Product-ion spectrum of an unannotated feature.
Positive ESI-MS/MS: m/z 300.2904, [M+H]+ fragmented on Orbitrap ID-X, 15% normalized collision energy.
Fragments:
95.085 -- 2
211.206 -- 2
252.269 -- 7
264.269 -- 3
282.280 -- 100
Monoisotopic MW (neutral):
299.2824
Looking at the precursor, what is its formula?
C18H38NO2+
Which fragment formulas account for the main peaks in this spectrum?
282.280 C18H36NO+; 264.269 C18H34N+; 252.269 C17H34N+
Looking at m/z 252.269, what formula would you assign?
C17H34N+
What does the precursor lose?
H2O (water) to 282.280; H4O2 (two waters) to 264.269
Diagnostic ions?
264.269 = d18:1 sphingoid base
Give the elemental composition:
C18H37NO2
Compute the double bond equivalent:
1
Is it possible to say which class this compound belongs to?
Organic nitrogen compounds > Organonitrogen compounds > Amines
Natural-product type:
Fatty acids; Sphingolipids
Annotated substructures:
alcohol, primary amine, long alkyl chain
2D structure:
C(CCCCCC=CC(O)C(N)CO)CCCCCCC
Putative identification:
sphingosine
Source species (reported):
Homo sapiens
